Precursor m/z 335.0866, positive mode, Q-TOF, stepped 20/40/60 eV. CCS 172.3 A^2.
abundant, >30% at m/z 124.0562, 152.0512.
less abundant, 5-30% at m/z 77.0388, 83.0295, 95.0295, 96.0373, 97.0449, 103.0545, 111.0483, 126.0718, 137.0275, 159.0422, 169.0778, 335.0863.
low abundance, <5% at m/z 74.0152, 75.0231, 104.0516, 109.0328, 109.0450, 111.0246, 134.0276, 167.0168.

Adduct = [M+H]+
Formula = C16H15FN2O3S
Smiles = c1cc(F)ccc1N(C)C(=O)NC1CS(=O)(=O)c2ccccc21
